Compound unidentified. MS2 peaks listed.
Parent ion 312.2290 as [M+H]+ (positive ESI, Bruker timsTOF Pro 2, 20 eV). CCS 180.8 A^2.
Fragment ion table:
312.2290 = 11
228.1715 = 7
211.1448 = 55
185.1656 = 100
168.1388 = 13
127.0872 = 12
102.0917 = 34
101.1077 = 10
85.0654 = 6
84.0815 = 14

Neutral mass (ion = [M+H]+): 312.2290 - 1.0073 = 311.2217 Da.
11 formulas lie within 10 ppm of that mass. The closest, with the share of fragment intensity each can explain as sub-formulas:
C16H29N3O3 +2.7 ppm, 100%
C10H30N7O2P +6.0 ppm, 87%
C9H26FN9O2 +7.6 ppm, 47%
C11H27F2N7O -9.0 ppm, 65%
C16H29N3O3 accounts for the largest share of fragment intensity and is selected (+2.7 ppm, RDBE 4).
Working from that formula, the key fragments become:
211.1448 C11H19N2O2+, loss of C5H11NO
185.1656 C10H21N2O+, loss of C6H9NO2
168.1388 C10H18NO+, loss of C6H12N2O2
102.0917 C5H12NO+, loss of C11H18N2O2
84.0815 C5H10N+, loss of C11H20N2O3; tetrahydropyridinium (piperidine type)
Substructures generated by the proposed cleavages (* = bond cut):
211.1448 *C(=O)NC1CCN(C(=O)CC(C)C)CC1
185.1656 *NC1CCN(C(=O)CC(C)C)CC1
168.1388 *C1CCN(C(=O)CC(C)C)CC1
102.0917 *NC1CCOCC1
All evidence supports C16H29N3O3 with the connectivity CC(C)CC(=O)N1CCC(NC(=O)NC2CCOCC2)CC1.
